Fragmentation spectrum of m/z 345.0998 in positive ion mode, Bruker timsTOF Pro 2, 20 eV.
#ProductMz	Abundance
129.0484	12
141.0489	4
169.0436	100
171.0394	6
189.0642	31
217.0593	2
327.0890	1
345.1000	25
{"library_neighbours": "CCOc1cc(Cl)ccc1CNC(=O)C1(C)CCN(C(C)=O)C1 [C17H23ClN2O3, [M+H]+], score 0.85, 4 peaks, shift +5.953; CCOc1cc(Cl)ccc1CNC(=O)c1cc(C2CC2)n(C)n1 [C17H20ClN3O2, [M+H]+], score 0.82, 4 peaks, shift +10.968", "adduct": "[M+H]+", "formula": "C14H15F3N4OS", "groups": "amide, pyrazole, thiazole, trifluoromethyl", "smiles": "C1Cc2c(C(F)(F)F)nn(CC(=O)N(C)c3nc(C)cs3)c2C1"}
